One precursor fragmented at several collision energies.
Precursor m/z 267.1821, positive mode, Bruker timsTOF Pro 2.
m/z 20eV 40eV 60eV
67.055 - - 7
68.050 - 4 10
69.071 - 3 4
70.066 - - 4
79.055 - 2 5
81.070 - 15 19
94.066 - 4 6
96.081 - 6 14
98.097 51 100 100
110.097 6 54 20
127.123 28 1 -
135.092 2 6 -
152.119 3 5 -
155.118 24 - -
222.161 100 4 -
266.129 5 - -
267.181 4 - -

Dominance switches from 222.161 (C12H20N3O+) to 98.097 (C6H12N+) across the collision energy range.
adduct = [M+H]+
fragments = 222.161 C12H20N3O+; 155.118 C8H15N2O+; 127.123 C7H15N2+; 110.097 C7H12N+; 98.097 C6H12N+; 96.081 C6H10N+; 81.070 C6H9+; 68.050 C4H6N+
formula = C13H22N4O2
smiles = CCCc1nc(CN(C)C2(C(N)=O)CCCC2)no1
